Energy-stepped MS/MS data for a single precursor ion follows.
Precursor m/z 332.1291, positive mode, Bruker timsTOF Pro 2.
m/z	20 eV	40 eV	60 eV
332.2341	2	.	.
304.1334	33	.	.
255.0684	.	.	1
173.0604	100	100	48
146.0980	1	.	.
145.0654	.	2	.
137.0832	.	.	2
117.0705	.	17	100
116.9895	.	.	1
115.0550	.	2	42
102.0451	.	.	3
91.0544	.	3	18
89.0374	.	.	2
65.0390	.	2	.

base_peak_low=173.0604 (C11H9O2+); base_peak_high=117.0705 (C9H9+)
What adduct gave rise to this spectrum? [M+H-NH3]+
Which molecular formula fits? C21H20N2O3
Write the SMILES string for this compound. Cc1cc2cc(C(=O)N3Cc4ccccc4CC3C(N)=O)oc2cc1C
